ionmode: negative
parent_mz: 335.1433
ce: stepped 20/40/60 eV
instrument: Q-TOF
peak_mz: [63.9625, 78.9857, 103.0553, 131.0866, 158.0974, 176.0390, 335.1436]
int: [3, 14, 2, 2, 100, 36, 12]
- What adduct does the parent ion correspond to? [M-H]-
- What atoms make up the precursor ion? C17H23N2O3S-
- Fragment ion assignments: 176.0390 C6H10NO3S-, 158.0974 C11H12N-, 78.9857 CH3O2S-
- To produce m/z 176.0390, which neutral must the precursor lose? C11H13N
- Elemental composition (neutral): C17H24N2O3S
- Total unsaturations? 7
- Structure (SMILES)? O=S(C)(=O)CCC(C)NC(=O)N1CCC=C(c2ccccc2)C1
- Proper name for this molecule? N-(4-methanesulfonylbutan-2-yl)-5-phenyl-1,2,3,6-tetrahydropyridine-1-carboxamide
